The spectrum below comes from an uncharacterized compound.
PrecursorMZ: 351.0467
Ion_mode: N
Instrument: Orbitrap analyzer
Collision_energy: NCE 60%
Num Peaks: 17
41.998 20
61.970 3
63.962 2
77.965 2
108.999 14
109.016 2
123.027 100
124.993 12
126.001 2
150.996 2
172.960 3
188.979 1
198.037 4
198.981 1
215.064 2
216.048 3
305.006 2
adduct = [M-H]-
formula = C15H16N2O4S2
rdbe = 9
smiles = CCOC(=O)NS(=O)(=O)c1cnccc1Sc1cccc(C)c1
